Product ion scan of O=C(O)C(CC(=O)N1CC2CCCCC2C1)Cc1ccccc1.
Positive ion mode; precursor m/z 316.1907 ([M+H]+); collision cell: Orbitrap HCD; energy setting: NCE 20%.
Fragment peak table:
30-100% | 298.1795 [C19H24NO2+]
5-30% | 316.1901 [C19H26NO3+], 173.0596 [C11H9O2+], 126.1275 [C8H16N+]
